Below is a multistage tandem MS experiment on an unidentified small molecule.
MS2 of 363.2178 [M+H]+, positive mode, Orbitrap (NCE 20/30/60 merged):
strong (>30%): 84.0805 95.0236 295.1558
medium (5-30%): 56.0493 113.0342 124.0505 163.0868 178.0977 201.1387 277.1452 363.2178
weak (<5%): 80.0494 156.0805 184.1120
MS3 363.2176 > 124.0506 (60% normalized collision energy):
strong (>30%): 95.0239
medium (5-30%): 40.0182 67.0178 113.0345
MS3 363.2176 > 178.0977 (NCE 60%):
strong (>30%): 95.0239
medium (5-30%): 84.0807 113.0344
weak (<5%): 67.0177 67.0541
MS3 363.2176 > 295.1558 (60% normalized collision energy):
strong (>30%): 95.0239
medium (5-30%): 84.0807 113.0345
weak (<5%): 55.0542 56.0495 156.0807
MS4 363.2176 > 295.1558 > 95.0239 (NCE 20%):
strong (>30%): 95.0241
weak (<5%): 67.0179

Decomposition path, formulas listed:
C22H27N4O+ -(C17H21N)-> C5H6N3O+
C22H27N4O+ -(C13H15N)-> C9H12N3O+
C22H27N4O+ -(C5H8)-> C17H19N4O+ -(C13H16N2)-> C4H3N2O+
Question: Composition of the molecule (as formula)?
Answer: C22H26N4O
Question: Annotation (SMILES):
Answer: O=C(c1ccnn1C1CCCC1)N1CCC(c2c[nH]c3ccccc23)CC1
